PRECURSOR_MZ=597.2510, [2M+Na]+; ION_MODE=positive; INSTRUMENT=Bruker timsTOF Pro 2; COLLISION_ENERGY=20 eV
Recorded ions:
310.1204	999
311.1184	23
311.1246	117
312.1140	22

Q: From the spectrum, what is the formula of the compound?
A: C12H21N3O3S
Q: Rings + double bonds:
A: 4
